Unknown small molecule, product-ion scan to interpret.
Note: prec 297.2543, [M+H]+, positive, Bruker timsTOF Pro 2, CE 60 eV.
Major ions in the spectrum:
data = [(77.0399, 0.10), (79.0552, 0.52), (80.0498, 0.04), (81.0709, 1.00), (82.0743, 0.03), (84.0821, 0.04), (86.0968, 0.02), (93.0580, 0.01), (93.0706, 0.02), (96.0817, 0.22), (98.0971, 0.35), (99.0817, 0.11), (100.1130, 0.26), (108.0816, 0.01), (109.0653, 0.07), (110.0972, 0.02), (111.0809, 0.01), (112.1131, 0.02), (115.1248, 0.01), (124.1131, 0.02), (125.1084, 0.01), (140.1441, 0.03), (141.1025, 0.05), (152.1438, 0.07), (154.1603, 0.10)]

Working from [M+H]+: M = 297.2543 - 1.0073 = 296.2470 Da.
Mass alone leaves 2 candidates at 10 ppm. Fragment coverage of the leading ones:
C17H32N2O2 +2.2 ppm, 95%
C10H29FN8O +7.4 ppm, 12%
Best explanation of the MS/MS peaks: C17H32N2O2 (+2.2 ppm, RDBE 3).
Diagnostic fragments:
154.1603 C10H20N+, loss of C7H13NO2
100.1130 C6H14N+, loss of C11H19NO2
99.0817 C6H11O+, loss of C11H22N2O
98.0971 C6H12N+, loss of C11H21NO2
96.0817 C6H10N+, loss of C11H23NO2
81.0709 C6H9+, loss of C11H24N2O2
79.0552 C6H7+, loss of C11H26N2O2
Which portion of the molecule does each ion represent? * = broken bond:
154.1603 *CC1CCCN(CC(C)C)C1
99.0817 *C1(O)CCCCC1
81.0709 *C1(*)CCCCC1
79.0552 *C1(*)CCCCC1
In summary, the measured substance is CC(C)CN1CCCC(CNC(=O)C2(O)CCCCC2)C1, of composition C17H32N2O2.
